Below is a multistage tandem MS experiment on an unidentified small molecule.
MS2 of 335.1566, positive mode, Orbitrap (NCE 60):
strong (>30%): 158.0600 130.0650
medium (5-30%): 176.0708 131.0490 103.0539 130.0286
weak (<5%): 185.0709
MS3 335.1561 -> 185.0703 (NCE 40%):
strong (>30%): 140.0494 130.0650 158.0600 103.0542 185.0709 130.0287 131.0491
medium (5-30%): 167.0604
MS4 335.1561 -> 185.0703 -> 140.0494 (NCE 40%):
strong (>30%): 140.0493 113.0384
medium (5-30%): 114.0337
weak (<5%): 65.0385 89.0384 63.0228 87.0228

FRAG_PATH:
C18H21F2N2O2+ -(C7H12F2O)-> C11H9N2O+ -(CH3NO)-> C10H6N+
1. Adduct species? [M+H]+
2. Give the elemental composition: C18H20F2N2O2
3. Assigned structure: Cc1c(C(=O)NC2CCC(C(F)F)CC2)[nH]c(=O)c2ccccc12
